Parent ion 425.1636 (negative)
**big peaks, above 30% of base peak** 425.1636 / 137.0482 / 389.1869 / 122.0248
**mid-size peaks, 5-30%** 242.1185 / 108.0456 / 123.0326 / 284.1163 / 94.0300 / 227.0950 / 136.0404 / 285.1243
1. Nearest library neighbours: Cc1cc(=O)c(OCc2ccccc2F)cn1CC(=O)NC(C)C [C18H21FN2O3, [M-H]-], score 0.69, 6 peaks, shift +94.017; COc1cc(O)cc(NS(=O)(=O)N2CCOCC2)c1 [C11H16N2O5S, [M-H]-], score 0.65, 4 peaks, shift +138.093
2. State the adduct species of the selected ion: [M+Cl]-
3. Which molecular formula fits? C24H26N2O3
4. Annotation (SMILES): Cc1ccc(COc2cn(CC(=O)NCCc3ccccc3)c(C)cc2=O)cc1
5. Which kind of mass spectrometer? Orbitrap ID-X, MSn scans merged into one pseudo-MS2
6. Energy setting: NCE 15/20/40/60 merged
